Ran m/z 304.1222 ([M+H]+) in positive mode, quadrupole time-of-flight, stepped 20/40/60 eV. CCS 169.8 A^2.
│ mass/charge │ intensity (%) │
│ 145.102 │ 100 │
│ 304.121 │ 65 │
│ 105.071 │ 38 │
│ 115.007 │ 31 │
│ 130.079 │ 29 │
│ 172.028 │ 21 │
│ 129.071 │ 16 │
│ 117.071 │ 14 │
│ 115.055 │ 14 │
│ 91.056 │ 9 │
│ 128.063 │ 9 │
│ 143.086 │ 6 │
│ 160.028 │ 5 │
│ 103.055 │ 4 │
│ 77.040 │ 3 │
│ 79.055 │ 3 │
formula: C16H18ClN3O
groups: amide, benzene ring, pyrrolidine, pyrazole, aryl chloride
name: 2-(4-chloro-1H-pyrazol-1-yl)-1-[2-(3-methylphenyl)pyrrolidin-1-yl]ethan-1-one
smiles: Cc1cccc(C2CCCN2C(=O)Cn2cc(Cl)cn2)c1
